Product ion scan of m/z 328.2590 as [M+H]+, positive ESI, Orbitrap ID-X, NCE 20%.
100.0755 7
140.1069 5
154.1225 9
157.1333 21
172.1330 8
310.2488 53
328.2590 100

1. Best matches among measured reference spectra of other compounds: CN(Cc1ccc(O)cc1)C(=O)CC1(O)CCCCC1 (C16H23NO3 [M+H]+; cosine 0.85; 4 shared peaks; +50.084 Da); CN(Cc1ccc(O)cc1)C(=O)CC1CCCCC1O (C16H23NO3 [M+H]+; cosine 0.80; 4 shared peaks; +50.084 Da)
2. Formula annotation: C17H33N3O3
3. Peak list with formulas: 310.2488 C17H32N3O2+; 172.1330 C9H18NO2+; 157.1333 C8H17N2O+; 154.1225 C9H16NO+; 140.1069 C8H14NO+; 100.0755 C5H10NO+
4. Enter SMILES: CC(C)N1CCC(C(=O)NCC(C)(O)CN2CCOCC2)CC1
